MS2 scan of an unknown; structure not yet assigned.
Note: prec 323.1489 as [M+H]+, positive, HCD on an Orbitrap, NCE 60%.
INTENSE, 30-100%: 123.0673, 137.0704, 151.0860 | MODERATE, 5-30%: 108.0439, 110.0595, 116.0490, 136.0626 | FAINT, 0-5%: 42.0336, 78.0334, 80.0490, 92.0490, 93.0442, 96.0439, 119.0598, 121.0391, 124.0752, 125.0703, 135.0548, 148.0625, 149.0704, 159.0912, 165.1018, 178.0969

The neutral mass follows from [M+H]+ as 323.1489 - 1.0073 = 322.1416 Da.
Q: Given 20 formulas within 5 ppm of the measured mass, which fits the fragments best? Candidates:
C11H15FN10O +0.6 ppm, 100%
C18H18N4O2 -4.2 ppm, 100%
C9H20FN8O2P -4.5 ppm, 94%
Tie-break: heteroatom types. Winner C18H18N4O2 (-4.2 ppm, RDBE 12); runner-up C11H15FN10O needs more element kinds.
Identify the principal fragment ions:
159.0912 C10H11N2+, loss of C8H8N2O2
151.0860 C8H11N2O+, loss of C10H8N2O
137.0704 C7H9N2O+, loss of C11H10N2O
136.0626 C7H8N2O+, loss of C11H11N2O
116.0490 C8H6N+, loss of C10H13N3O2
110.0595 C6H8NO+, loss of C12H11N3O
108.0439 C6H6NO+, loss of C12H13N3O
Bond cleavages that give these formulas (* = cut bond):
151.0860 *CCN(*)c1ccnc(OC)c1
137.0704 *CN(*)c1ccnc(OC)c1
136.0626 *CN(*)c1ccnc(OC)c1
116.0490 *Cc1cccc(C#N)c1
Taken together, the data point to COc1cc(N2CCN(Cc3cccc(C#N)c3)CC2=O)ccn1 (C18H18N4O2).
